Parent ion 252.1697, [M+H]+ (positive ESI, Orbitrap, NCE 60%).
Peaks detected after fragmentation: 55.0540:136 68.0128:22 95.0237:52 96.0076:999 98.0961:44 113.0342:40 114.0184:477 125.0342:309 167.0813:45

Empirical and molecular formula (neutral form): C13H21N3O2. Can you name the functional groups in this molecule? amide; tertiary amine; piperidine. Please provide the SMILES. CC(CNC(=O)c1cocn1)CN1CCCCC1.
